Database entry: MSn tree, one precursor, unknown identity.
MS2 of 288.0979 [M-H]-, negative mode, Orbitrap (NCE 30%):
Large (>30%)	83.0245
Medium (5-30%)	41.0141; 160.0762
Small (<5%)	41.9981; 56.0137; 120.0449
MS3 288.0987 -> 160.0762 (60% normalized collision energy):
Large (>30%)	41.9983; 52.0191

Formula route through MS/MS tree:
C14H14N3O4- -(C4H4N2O3)-> C10H10NO-
1. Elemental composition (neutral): C14H15N3O4
2. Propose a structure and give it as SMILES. CCC(NC(=O)c1cccc(C(=O)O)c1)c1noc(C)n1
